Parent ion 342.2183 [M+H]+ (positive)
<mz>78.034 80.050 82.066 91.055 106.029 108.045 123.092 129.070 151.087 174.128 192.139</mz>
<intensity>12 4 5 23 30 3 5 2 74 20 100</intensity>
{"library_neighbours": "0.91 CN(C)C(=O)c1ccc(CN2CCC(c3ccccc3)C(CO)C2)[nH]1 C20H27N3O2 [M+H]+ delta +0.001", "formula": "C20H27N3O2", "precursor_ion": "C20H28N3O2+", "smiles": "CN(C)C(=O)c1ccc(CN2CCCC(CO)(c3ccccc3)C2)[nH]1", "instrument": "Bruker timsTOF Pro 2", "collision_energy": "20/40/60 eV combined", "ccs": "184.3"}
